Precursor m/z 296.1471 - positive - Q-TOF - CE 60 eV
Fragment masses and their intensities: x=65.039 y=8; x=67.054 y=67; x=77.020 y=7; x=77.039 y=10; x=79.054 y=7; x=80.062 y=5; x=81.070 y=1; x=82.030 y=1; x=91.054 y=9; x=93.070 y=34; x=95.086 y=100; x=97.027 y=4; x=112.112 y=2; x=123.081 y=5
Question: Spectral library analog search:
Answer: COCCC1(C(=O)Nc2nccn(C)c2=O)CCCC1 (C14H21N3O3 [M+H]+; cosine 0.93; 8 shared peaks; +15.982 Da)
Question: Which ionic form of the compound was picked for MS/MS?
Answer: [M+H]+
Question: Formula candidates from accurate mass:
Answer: C13H20F3NO3 (+1.0 ppm), C11H17N7O3 (+1.8 ppm), C9H22N5O4P (-3.8 ppm), C6H17F4N7O2 (+6.2 ppm), C19H18FNO (+8.7 ppm); 21 CHNOPSFCl formulas within 10 ppm
Question: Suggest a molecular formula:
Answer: C13H20F3NO3
Question: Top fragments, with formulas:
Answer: 95.086 C7H11+; 93.070 C7H9+; 91.054 C7H7+; 77.039 C6H5+; 67.054 C5H7+
Question: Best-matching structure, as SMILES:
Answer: FC(F)(F)CCC(=O)NC1CCCCCC1C(=O)OC
